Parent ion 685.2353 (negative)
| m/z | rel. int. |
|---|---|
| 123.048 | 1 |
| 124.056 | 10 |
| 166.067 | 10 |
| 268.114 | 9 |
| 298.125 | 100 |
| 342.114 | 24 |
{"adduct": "[2M-H]-", "neutral_mass": "343.1220", "formula": "C19H18FNO4", "smiles": "O=C(O)Cc1ccc(NC(=O)CC2OCCc3ccccc32)cc1F", "instrument": "Bruker timsTOF Pro 2", "collision_energy": "stepped 20/40/60 eV", "ccs": "261.5"}
